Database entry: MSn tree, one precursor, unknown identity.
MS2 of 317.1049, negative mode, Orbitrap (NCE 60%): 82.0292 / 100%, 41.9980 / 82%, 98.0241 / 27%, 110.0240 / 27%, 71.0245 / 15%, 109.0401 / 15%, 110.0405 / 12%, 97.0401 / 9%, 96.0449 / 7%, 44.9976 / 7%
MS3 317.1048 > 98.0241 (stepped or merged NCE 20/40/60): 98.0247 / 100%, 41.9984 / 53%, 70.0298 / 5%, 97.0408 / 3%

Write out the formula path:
C15H14FN4O3- -(C11H10FN3O)-> C4H4NO2-
adduct	[M-H]-
formula	C15H15FN4O3
smiles	c1cc(F)ccc1N1CC(C(=O)NCc2nc(C)no2)CC1=O
